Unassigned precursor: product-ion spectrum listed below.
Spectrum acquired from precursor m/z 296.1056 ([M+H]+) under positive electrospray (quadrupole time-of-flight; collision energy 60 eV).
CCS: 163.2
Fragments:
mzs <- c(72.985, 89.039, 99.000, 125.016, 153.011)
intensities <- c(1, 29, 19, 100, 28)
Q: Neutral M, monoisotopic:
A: 295.0975
Q: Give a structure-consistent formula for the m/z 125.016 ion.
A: C7H6Cl+
Q: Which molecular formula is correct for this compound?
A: C15H18ClNO3
Q: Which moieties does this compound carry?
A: carboxylic acid, amide, benzene ring, aryl chloride
Q: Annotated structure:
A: Cc1cccc(C(=O)N(CCC(=O)O)CC2CC2)c1Cl
